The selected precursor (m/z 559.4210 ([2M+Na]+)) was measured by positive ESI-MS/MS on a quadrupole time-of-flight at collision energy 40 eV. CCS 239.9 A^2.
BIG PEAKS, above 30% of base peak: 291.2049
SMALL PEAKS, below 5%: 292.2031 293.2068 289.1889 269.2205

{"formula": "C15H28N2O2", "precursor_ion": "C30H56N4NaO4+", "fragments": "291.2049 C15H28N2NaO2+", "rdbe": "3"}
